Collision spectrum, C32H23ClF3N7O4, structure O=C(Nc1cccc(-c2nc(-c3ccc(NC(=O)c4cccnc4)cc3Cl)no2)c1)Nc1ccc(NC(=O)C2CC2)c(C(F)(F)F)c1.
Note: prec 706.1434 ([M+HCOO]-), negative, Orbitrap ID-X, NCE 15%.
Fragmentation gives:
416.054 100
390.075 34
269.054 33
660.135 30 C32H22ClF3N7O4-
243.074 25
